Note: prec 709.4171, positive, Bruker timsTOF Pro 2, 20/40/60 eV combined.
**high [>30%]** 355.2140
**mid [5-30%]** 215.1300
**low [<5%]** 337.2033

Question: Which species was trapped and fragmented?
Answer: [2M+H]+
Question: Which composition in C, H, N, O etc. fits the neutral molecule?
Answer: C20H26N4O2
Question: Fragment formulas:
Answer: 355.2140 C20H27N4O2+, 337.2033 C20H25N4O+, 215.1300 C12H15N4+
Question: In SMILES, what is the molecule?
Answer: CC1CCC(CCC(=O)N2CCn3c(Cc4ccccc4)nnc3C2)O1
